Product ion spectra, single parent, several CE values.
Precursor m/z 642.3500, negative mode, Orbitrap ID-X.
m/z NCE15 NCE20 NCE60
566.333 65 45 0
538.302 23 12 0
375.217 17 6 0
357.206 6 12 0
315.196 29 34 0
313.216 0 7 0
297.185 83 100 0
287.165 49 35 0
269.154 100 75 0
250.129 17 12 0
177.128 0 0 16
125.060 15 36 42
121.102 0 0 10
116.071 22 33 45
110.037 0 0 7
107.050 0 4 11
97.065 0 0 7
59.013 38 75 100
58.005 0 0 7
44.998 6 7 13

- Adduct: [M+HCOO]-
- So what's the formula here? C31H51NO10
- Annotated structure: CCC1OC(=O)CC(O)C(C)C(OC2OC(C)C(O)C(N(C)C)C2O)C(CC=O)CC(C)C(=O)C=CC(C)=CC1CO
- Name: Mycaminosyltylonolide
